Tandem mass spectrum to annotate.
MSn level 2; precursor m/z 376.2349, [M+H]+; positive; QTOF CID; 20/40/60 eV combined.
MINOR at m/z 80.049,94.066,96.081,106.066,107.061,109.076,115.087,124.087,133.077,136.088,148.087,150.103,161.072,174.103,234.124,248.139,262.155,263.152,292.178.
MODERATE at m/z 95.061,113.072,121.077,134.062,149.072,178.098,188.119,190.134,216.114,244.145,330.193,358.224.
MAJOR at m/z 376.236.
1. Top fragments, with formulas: 358.224 C19H28N5O2+; 188.119 C11H14N3+; 95.061 C5H7N2+
2. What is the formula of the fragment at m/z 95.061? C5H7N2+
3. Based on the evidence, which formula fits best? C19H29N5O3
4. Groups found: amide; lactam; alcohol; tertiary amine; piperazine; pyrrolidine; pyrazole
5. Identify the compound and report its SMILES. CN1CCN(C(=O)C2CN(CC3(O)CCC3)CC2c2cnn(C)c2)CC1=O
